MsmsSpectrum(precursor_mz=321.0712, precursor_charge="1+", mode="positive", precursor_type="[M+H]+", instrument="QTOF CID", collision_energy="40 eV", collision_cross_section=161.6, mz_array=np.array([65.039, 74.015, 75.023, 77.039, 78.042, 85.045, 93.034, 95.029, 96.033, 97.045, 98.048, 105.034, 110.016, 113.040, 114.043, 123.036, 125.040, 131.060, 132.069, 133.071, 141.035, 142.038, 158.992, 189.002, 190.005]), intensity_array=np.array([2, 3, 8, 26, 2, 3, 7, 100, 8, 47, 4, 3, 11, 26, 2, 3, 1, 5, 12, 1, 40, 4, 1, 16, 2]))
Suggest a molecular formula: C15H13FN2O3S. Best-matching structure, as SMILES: COc1cc(F)ccc1S(=O)(=O)n1c(C)nc2ccccc21.
